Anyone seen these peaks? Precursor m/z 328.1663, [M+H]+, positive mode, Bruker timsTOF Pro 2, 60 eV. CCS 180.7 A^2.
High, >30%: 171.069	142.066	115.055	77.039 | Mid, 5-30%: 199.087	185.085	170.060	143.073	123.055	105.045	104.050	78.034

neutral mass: 327.1583
formula: C18H21N3O3
diagnostic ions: 77.039 = phenyl
rdbe: 10
smiles: CCNC(=O)CN(CC)C(=O)c1ccnc(Oc2ccccc2)c1
